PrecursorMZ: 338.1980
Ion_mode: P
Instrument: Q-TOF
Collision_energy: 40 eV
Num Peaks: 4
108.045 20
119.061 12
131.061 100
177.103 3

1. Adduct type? [M+H]+
2. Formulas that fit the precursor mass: C16H32FNOS2 (-0.6 ppm), C19H23N5O (+1.4 ppm), C17H28N3O2P (-3.5 ppm), C16H27N5OS (-8.6 ppm), C19H28FNOS (+9.4 ppm); 24 CHNOPSFCl formulas within 10 ppm
3. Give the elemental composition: C19H23N5O
4. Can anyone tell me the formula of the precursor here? C19H24N5O+
5. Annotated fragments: 131.061 C8H7N2+, 119.061 C7H7N2+, 108.045 C6H6NO+
6. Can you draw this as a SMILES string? Cn1cccc1C(=O)NC1CCN(Cc2cnc3ccccn23)CC1
7. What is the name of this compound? N-[1-({imidazo[1,2-a]pyridin-3-yl}methyl)piperidin-4-yl]-1-methyl-1H-pyrrole-2-carboxamide
